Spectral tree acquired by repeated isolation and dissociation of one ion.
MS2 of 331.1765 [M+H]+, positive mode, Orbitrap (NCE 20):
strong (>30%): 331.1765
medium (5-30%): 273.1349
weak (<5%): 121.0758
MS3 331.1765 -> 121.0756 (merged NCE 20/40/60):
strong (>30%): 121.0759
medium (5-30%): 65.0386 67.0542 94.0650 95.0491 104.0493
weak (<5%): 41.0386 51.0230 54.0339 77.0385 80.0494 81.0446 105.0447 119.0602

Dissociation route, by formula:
C17H23N4O3+ -(C10H14N2O3)-> C7H9N2+
Molecular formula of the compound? C17H22N4O3. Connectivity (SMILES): COCCOc1cc(CNC(=O)C2CCc3nc[nH]c3C2)ccn1.
